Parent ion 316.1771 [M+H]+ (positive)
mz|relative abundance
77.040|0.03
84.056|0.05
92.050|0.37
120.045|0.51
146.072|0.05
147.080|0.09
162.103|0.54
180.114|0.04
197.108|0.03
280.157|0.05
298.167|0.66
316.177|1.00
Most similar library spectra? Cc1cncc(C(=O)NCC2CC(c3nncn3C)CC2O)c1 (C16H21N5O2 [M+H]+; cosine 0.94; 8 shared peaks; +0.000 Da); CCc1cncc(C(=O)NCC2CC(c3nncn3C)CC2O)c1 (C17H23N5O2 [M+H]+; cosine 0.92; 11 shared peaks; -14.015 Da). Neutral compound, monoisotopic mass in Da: 315.1695. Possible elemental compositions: C8H23ClFN9O (0.0 ppm), C16H21N5O2 (+0.9 ppm), C13H22FN5O3 (-2.7 ppm), C11H22ClN9 (+3.7 ppm), C13H25N5O2S (-9.7 ppm); 24 CHNOPSFCl formulas within 10 ppm. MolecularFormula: C16H21N5O2. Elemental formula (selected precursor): C16H22N5O2+. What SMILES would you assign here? Cc1ccc(C(=O)NCC2CC(c3nncn3C)CC2O)cn1. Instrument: Bruker timsTOF Pro 2. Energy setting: 20/40/60 eV combined. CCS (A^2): 177.1.
